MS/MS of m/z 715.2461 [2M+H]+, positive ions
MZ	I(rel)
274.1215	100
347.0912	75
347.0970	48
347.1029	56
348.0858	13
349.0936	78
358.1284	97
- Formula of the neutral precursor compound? C15H23N3O3S2
- Identify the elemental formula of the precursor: C30H47N6O6S4+
- Product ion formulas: 274.1215 C11H20N3O3S+
- Structural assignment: CS(=O)(=O)N1CCCC1CNC(=O)N1CCCC1c1cccs1
- Proper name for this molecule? N-{[(2R)-1-methanesulfonylpyrrolidin-2-yl]methyl}-2-(thiophen-2-yl)pyrrolidine-1-carboxamide
- Which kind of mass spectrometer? Bruker timsTOF Pro 2
- Which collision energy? 40 eV
- Collision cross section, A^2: 242.3
